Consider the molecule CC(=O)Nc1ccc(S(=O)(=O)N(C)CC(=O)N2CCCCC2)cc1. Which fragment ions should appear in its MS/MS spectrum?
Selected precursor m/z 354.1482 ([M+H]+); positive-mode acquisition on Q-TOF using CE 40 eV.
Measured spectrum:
- 86.0974 ... 2
- 92.0496 ... 5
- 93.0340 ... 10
- 108.0449 ... 33
- 134.0605 ... 100
- 150.0557 ... 10
- 156.0120 ... 10
- 157.1346 ... 2
- 162.0670 ... 10
- 191.0860 ... 2
- 198.0225 ... 93
- 219.0809 ... 2
